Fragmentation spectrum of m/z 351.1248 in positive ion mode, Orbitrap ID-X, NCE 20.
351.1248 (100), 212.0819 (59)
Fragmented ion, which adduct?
[M+H]+
Which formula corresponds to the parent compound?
C19H15FN4O2
Note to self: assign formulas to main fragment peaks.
212.0819 C12H10N3O+
Structure, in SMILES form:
Cc1nnc(-c2ccc3ccn(CC(=O)Nc4ccccc4F)c3c2)o1
